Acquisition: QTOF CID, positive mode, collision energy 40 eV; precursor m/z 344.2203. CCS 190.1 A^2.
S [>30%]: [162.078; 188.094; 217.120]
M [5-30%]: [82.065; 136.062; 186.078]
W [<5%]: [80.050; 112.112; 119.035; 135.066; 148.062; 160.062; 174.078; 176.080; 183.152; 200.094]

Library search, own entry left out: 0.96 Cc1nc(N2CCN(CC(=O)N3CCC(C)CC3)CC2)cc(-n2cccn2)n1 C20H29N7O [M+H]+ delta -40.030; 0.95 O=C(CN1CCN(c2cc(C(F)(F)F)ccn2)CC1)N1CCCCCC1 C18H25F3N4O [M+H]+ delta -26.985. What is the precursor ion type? [M+H]+. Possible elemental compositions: C19H28F3NO (+2.1 ppm), C17H25N7O (+2.8 ppm), C22H27F2N (+5.4 ppm), C16H29N3O5 (+6.7 ppm); 23 CHNOPSFCl formulas within 10 ppm. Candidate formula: C17H25N7O. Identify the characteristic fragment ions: 136.062 = protonated adenine. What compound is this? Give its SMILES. CC1CCCCN1C(=O)CN1CCN(c2ncnc3nc[nH]c23)CC1.
